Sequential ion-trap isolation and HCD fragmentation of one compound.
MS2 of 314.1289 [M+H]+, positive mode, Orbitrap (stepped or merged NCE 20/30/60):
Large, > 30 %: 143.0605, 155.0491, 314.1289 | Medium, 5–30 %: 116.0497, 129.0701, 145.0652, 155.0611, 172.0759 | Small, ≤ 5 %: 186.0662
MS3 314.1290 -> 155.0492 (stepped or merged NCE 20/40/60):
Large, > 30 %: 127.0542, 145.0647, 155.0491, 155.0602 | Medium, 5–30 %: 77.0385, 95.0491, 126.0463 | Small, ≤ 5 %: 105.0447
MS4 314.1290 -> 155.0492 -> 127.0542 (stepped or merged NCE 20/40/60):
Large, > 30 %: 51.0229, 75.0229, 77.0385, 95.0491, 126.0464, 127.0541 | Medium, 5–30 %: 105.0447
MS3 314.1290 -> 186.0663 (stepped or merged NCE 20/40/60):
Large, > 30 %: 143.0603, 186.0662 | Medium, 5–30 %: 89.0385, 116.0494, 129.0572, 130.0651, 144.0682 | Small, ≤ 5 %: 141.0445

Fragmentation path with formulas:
C20H16N3O+ -(C9H9N3)-> C11H7O+ -(CO)-> C10H7+
C20H16N3O+ -(C10H8)-> C10H8N3O+
{"formula": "C20H15N3O", "smiles": "O=C(NN=Cc1c[nH]c2ccccc12)c1cccc2ccccc12"}
